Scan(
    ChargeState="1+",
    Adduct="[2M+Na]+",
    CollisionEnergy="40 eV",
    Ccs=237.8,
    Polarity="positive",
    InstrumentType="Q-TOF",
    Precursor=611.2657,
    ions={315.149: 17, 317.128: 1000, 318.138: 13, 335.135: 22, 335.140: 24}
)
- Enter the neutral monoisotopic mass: 294.1380
- Provide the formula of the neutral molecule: C15H19FN2O3
